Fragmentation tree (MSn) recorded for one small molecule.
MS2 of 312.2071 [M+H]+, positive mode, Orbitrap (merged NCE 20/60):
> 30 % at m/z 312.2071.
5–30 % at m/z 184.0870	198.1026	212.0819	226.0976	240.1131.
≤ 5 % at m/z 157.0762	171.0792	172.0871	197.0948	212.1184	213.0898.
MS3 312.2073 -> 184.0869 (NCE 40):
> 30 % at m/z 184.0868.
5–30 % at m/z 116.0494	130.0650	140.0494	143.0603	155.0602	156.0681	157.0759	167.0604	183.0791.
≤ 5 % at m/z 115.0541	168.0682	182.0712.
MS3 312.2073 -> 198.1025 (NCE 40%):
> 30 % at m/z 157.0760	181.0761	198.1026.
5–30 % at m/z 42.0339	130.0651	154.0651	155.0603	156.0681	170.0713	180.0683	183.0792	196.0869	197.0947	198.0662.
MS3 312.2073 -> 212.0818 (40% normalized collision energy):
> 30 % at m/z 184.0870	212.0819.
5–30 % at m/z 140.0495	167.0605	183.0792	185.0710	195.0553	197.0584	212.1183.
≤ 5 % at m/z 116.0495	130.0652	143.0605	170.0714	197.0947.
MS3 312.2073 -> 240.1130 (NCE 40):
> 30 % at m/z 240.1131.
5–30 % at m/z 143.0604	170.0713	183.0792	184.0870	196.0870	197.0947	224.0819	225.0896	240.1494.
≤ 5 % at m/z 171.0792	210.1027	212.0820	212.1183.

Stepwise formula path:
C19H26N3O+ -(C8H16O)-> C11H10N3+
C19H26N3O+ -(C7H14O)-> C12H12N3+
C19H26N3O+ -(C7H16)-> C12H10N3O+
C19H26N3O+ -(C5H12)-> C14H14N3O+
- Write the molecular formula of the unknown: C19H25N3O
- Assigned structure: CCCCCc1nc(N)c(C#N)c(-c2ccco2)c1CCCC
